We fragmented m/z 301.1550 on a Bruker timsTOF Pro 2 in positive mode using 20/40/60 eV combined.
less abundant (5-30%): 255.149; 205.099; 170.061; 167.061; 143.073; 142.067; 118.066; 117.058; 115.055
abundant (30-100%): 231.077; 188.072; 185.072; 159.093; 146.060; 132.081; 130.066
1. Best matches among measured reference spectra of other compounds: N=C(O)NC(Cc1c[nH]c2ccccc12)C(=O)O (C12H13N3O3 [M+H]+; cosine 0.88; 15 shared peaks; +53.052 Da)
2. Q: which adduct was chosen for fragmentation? [M+H]+
3. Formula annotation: C17H20N2O3
4. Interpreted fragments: 231.077 C12H11N2O3+, 188.072 C11H10NO2+, 185.072 C11H9N2O+, 167.061 C11H7N2+, 159.093 C10H11N2+, 146.060 C9H8NO+, 132.081 C9H10N+, 130.066 C9H8N+
5. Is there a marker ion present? 159.093 = tryptophan immonium; 130.066 = indolylmethyl (quinolinium)
6. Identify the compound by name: 2-(2-cyclopropylpropanamido)-3-(1H-indol-3-yl)propanoic acid
7. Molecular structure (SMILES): CC(C(=O)NC(Cc1c[nH]c2ccccc12)C(=O)O)C1CC1
